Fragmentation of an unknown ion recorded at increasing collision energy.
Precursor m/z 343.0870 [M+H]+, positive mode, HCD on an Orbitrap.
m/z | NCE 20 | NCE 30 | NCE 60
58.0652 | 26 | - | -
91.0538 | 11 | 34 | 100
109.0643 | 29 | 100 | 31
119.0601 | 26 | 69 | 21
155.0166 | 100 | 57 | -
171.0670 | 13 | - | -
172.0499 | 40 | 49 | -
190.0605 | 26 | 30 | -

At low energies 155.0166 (C7H7O2S+) dominates the spectrum; 91.0538 (C7H7+) does so at high energies.
Formula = C16H14N4O3S
Smiles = c1cccc(-n2ncc(C(=O)NS(=O)(=O)c3ccc(C)cc3)n2)c1
